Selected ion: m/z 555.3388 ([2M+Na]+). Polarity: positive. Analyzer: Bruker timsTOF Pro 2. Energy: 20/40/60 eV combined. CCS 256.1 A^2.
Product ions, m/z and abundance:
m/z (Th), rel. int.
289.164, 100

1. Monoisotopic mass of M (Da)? 266.1743
2. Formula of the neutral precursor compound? C13H22N4O2
